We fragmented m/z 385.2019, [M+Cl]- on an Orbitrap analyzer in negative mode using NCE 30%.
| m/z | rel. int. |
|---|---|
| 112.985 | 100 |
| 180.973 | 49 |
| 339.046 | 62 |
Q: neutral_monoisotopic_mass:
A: 350.2318
Q: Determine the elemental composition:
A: C18H30N4O3
